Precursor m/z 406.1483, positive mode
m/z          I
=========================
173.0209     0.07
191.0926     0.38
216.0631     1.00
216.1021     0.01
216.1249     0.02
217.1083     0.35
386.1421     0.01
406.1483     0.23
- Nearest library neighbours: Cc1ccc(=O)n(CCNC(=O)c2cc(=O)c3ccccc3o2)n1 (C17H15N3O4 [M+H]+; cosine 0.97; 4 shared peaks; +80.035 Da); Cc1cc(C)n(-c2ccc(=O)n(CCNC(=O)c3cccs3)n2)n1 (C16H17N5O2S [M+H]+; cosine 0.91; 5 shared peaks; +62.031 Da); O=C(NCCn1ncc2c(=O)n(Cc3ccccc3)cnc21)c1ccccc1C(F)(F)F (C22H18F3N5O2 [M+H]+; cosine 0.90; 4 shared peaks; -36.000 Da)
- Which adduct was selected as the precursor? [M+H]+
- So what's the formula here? C19H18F3N5O2
- Elemental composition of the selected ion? C19H19F3N5O2+
- Can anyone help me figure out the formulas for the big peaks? 217.1083 C11H13N4O+, 216.0631 C10H9F3NO+, 191.0926 C9H11N4O+
- Identify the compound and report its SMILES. Cc1cc(C)n(-c2ccc(=O)n(CCNC(=O)c3cccc(C(F)(F)F)c3)n2)n1
- Instrument: Orbitrap ID-X
- Collision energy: NCE 30
